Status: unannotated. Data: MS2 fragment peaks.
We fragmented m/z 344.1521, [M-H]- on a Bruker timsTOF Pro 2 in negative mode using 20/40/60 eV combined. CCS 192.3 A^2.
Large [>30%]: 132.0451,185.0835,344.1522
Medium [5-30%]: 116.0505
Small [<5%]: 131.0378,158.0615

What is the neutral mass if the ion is [M-H]-? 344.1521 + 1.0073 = 345.1594 Da.
Mass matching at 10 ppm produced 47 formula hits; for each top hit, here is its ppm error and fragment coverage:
C20H19N5O +1.2 ppm, 100%
C15H19F4N5 +5.0 ppm, 100%
C19H23NO5 +5.1 ppm, 100%
Fragment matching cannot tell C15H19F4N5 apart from C20H19N5O; the correct formula is C20H19N5O (+1.2 ppm, RDBE 14).
Candidate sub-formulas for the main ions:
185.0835 C10H9N4-, loss of C10H9NO
158.0615 C10H8NO-, loss of C10H10N4
132.0451 C8H6NO-, loss of C12H12N4
116.0505 C8H6N-, loss of C12H12N4O
The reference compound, Cc1cc(NCCN2C(=O)Cc3ccccc32)nc(-c2ccncc2)n1, has the formula C20H19N5O.
